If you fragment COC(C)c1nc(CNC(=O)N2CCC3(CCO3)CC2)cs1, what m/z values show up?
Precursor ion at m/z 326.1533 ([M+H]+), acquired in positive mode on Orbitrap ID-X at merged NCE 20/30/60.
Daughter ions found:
42.034 9 C2H4N+
56.049 4 C3H6N+
59.049 8 C3H7O+
70.995 28
79.054 4 C6H7+
81.070 4 C6H9+
91.054 3 C7H7+
98.096 4 C6H12N+
110.096 6 C7H12N+
124.021 75 C6H6NS+
128.107 49 C7H14NO+
142.032 13 C6H8NOS+
156.048 4 C7H10NOS+
167.027 100 C7H7N2OS+
199.054 50 C8H11N2O2S+
326.153 4 C15H24N3O3S+
